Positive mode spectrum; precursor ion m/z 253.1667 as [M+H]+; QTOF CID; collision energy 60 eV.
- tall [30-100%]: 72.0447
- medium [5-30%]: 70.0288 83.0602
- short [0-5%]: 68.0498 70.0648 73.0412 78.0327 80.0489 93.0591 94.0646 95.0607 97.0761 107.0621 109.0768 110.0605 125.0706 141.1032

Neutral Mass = 252.1586
Precursor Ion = C12H21N4O2+
Fragments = 125.0706 C6H9N2O+; 97.0761 C5H9N2+; 95.0607 C5H7N2+; 83.0602 C4H7N2+; 72.0447 C3H6NO+; 70.0288 C3H4NO+
Formula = C12H20N4O2
Rdbe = 5
Groups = tertiary amine; urea; piperazine
Smiles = Cc1cc(CN2CCN(C(=O)N(C)C)CC2)no1
